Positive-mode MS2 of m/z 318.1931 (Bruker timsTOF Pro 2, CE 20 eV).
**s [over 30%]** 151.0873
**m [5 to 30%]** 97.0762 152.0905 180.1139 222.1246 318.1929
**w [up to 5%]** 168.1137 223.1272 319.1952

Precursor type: [M+H]+. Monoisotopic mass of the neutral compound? 317.1852. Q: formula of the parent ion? C16H24N5O2+. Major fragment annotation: 222.1246 C11H16N3O2+, 180.1139 C9H14N3O+, 168.1137 C8H14N3O+, 151.0873 C8H11N2O+, 97.0762 C5H9N2+. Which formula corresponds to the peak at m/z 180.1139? C9H14N3O+. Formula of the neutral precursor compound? C16H23N5O2. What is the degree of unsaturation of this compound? 8. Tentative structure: Cc1cc(C)n(CCC(=O)N2CCCC(c3noc(C)n3)C2)n1.
